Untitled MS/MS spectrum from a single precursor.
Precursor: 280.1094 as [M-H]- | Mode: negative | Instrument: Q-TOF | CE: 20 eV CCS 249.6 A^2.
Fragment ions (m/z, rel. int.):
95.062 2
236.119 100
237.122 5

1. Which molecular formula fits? C16H15N3O2
2. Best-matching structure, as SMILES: Cc1cc(C)n(Cc2cc(C(=O)O)c3ccccc3n2)n1
